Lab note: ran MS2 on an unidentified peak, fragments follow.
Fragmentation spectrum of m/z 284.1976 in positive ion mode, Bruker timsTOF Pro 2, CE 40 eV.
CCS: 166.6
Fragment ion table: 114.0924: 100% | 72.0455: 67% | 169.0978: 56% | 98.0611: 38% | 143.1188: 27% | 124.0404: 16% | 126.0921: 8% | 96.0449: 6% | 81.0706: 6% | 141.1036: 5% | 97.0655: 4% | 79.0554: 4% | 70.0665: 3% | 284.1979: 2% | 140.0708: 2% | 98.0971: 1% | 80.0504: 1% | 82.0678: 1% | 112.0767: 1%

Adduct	[M+H]+
Formula	C14H25N3O3
Smiles	C1COC(CC)C1NC(=O)N1CCC(C(=O)N(C)C)C1
Name	rac-N1-[(2R,3S)-2-ethyloxolan-3-yl]-N3,N3-dimethylpyrrolidine-1,3-dicarboxamide
